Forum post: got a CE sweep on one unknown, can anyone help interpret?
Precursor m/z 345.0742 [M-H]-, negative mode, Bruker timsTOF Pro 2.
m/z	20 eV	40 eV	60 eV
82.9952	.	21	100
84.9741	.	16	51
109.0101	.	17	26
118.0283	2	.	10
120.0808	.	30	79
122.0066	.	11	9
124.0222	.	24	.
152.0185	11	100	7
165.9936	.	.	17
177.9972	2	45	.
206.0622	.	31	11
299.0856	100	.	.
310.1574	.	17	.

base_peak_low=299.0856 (C16H15N2O2S-); base_peak_high=82.9952 (C4H3S-)
- Give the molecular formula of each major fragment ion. 299.0856 C16H15N2O2S-; 177.9972 C8H4NO2S-; 165.9936 C7H4NO2S-; 152.0185 C7H6NOS-; 124.0222 C6H6NS-; 122.0066 C6H4NS-; 120.0808 C8H10N-; 84.9741 C3HOS-
- What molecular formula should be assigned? C17H18N2O2S2
- Report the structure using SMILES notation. Cc1ccc(NC(=O)C2CSCN2C(=O)c2ccsc2)c(C)c1
